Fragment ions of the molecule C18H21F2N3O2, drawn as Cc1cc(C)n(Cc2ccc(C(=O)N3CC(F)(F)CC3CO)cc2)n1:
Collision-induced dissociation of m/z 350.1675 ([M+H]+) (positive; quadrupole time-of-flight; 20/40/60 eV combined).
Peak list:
350.1682: 1.00 "C18H22F2N3O2+",
254.0994: 0.66 "C13H14F2NO2+",
118.0419: 0.42,
91.0549: 0.42 "C4H8FO+",
90.0471: 0.30,
213.1028: 0.24 "C13H13N2O+",
208.0938: 0.23 "C12H12F2N+",
226.1043: 0.14 "C12H14F2NO+",
89.0393: 0.07 "C4H6FO+",
195.0861: 0.07 "C11H11F2N+",
106.0662: 0.07,
105.0705: 0.07 "C5H10FO+"
